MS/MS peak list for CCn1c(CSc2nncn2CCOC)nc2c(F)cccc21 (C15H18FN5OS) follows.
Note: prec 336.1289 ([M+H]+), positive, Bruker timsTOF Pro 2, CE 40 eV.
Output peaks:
msms <- data.frame(mz = c(109.0453, 136.0562, 137.0542, 149.0516, 151.0671, 175.0672, 177.0829, 209.0548),
  ab = c(6, 15, 4, 11, 3, 3, 100, 12),
  ann = c("C7H6F+", NA, NA, "C8H6FN2+", "C8H8FN2+", "C10H8FN2+", "C10H10FN2+", "C10H10FN2S+"))
